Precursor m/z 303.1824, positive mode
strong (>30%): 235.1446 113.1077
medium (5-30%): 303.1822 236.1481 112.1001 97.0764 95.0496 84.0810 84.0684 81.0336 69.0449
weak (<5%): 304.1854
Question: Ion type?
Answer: [M+H]+
Question: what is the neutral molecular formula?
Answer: C16H22N4O2
Question: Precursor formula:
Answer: C16H23N4O2+
Question: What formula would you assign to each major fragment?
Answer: 235.1446 C13H19N2O2+, 113.1077 C6H13N2+, 112.1001 C6H12N2+, 95.0496 C6H7O+, 84.0810 C5H10N+, 84.0684 C4H8N2+, 81.0336 C5H5O+, 69.0449 C3H5N2+
Question: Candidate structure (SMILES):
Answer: CCN1CCN(C(=O)CCc2ccoc2)CC1c1ncc[nH]1
Question: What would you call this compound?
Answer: 1-[4-ethyl-3-(1H-imidazol-2-yl)piperazin-1-yl]-3-(furan-3-yl)propan-1-one
Question: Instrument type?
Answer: Bruker timsTOF Pro 2
Question: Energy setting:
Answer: stepped 20/40/60 eV
Question: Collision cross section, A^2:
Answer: 163.9
